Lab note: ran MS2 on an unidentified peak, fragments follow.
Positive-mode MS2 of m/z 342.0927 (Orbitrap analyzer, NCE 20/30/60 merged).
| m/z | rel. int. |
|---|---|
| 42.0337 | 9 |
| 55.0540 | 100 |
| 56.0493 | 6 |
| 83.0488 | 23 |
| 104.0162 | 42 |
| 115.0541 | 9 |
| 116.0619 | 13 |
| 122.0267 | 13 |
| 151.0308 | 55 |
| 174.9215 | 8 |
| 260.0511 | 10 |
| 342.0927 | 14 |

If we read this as [M+H]+, the neutral should be 342.0927 - 1.0073 = 341.0854 Da.
Mass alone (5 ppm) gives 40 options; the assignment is C16H20ClNO3S, error +0.5 ppm, RDBE 7.
Subformula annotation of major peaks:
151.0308 C9H8Cl+, loss of C7H13NO3S
116.0619 C9H8+, loss of C7H13ClNO3S
104.0162 C3H6NOS+, loss of C13H15ClO2
83.0488 C5H7O+, loss of C11H14ClNO2S
55.0540 C4H7+, loss of C12H14ClNO3S
Result: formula C16H20ClNO3S, SMILES O=C(C1CCC1)N1CCC(c2ccccc2Cl)S(=O)(=O)CC1
